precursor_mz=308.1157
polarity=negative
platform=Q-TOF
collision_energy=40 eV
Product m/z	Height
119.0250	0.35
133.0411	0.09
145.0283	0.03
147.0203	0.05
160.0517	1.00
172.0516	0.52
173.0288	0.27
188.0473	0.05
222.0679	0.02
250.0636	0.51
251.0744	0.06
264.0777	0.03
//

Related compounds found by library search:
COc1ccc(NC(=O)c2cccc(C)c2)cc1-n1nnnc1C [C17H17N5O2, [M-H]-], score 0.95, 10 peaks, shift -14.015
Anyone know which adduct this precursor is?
[M-H]-
Candidate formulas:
C16H15N5O2 (+1.3 ppm), C13H21F2NO3S (+6.3 ppm), C12H21ClFN3O3 (-8.3 ppm), C13H25ClNO3P (-10.0 ppm); 32 CHNOPSFCl formulas within 10 ppm
Empirical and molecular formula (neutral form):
C16H15N5O2
Report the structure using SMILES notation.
COc1ccc(NC(=O)c2ccccc2)cc1-n1nnnc1C
